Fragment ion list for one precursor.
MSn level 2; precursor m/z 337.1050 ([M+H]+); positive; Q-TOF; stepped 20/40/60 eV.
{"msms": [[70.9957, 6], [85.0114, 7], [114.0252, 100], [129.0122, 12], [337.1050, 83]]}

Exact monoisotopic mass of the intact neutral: 336.0966
Precursor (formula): C16H21N2O2S2+
What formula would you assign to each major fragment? 114.0252 C4H6N2S+
Write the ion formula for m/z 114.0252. C4H6N2S+
What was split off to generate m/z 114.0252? C12H15O2S
Proposed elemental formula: C16H20N2O2S2
Total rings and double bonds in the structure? 8
Does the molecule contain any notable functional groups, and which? benzene ring
Output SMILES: Cc1nnsc1CS(=O)(=O)c1ccc(C2CCCCC2)cc1
